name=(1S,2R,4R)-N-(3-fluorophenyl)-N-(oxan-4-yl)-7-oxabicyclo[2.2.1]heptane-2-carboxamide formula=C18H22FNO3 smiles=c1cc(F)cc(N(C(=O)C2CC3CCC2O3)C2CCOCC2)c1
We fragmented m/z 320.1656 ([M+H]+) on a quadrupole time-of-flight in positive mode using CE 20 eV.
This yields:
masses = [79.0545,81.0337,97.0651,125.0601,196.1137,236.1087,302.1548,320.1664];
heights = [10.4,7.9,20.2,61.3,22.6,7.6,5.1,100.0];
assignment = ["C6H7+","C5H5O+","C6H9O+","C7H9O2+","C11H15FNO+","C13H15FNO2+","C18H21FNO2+","C18H23FNO3+"]
